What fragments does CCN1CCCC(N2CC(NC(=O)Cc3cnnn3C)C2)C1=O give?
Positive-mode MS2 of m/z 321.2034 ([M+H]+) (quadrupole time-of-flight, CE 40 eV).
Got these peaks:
High (30-100%)	98.0969	96.0814
Mid (5-30%)	84.0814	82.0659	181.1340	108.0815	153.1396	155.1182	126.0918	70.0658	127.0992	125.0719	110.0970	111.0937	151.0868	127.1234	96.0447	112.0764	125.1078
